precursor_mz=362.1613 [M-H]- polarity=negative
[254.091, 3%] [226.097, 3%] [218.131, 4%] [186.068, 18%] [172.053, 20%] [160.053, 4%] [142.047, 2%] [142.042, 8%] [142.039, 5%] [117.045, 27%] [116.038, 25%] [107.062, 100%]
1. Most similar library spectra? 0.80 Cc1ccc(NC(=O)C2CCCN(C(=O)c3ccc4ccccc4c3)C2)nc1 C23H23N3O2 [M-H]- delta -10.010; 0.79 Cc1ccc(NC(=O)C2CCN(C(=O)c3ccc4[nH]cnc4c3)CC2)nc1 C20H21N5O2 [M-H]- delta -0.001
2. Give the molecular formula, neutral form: C20H21N5O2
3. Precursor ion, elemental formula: C20H20N5O2-
4. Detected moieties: amide, benzene ring, pyridine, piperidine, imidazole
5. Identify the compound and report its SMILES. Cc1ccc(NC(=O)C2CCCN(C(=O)c3ccc4[nH]cnc4c3)C2)nc1
6. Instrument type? Bruker timsTOF Pro 2
7. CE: 60 eV
8. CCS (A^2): 185.3
